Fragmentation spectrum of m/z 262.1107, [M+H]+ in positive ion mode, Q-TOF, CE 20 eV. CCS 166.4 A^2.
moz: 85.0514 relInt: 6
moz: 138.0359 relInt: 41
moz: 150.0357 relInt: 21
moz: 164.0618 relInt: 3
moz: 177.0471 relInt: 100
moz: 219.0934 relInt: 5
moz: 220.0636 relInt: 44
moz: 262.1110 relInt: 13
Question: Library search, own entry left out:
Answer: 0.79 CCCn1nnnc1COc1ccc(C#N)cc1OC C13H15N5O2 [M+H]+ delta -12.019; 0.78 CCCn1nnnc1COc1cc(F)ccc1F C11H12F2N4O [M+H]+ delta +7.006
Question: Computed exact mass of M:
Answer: 261.1026
Question: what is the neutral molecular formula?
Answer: C12H12FN5O
Question: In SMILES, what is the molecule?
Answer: C(C)Cn1nnnc1COc1ccc(C#N)c(F)c1
